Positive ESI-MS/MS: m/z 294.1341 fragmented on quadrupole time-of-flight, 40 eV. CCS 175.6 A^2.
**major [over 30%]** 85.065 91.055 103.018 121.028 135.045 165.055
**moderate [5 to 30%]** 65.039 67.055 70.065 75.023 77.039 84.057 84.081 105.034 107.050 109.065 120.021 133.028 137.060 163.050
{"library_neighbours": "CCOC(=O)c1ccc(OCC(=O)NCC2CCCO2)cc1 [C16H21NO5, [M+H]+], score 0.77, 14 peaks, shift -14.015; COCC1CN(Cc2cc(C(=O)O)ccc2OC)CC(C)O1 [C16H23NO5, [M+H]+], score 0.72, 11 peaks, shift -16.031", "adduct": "[M+H]+", "candidate_formulas": "C15H19NO5 (+1.7 ppm), C8H17ClFN9 (-3.8 ppm), C13H16FN5O2 (-6.8 ppm), C8H16FN7O4 (+7.0 ppm), C6H18F3N7OS (+7.7 ppm); 22 CHNOPSFCl formulas within 10 ppm", "formula": "C15H19NO5", "fragments": "165.055 C9H9O3+, 135.045 C8H7O2+, 121.028 C7H5O2+, 103.018 C7H3O+, 91.055 C7H7+, 85.065 C5H9O+, 77.039 C6H5+, 67.055 C5H7+", "smiles": "O(C)C(=O)c1ccc(OCC(=O)NCC2CCCO2)cc1"}
